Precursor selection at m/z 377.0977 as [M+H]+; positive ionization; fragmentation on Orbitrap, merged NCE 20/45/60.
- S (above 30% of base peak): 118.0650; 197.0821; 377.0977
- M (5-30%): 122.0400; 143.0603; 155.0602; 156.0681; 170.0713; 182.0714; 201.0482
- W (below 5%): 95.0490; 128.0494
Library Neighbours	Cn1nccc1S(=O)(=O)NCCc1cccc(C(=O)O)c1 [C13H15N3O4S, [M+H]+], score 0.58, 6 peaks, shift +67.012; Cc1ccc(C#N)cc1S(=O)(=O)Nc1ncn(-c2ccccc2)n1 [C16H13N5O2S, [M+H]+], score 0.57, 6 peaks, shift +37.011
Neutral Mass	376.0906
Candidate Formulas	C19H13FN6S (-0.6 ppm), C17H22ClFO4S (-1.9 ppm), C12H16F4N2O7 (+2.8 ppm), C14H23ClF2O5S (-4.9 ppm); 79 CHNOPSFCl formulas within 5 ppm
Formula	C19H13FN6S
Smiles	Cc1c(-c2nn3c(-c4cccc(F)c4)nnc3s2)cnn1-c1ccccc1
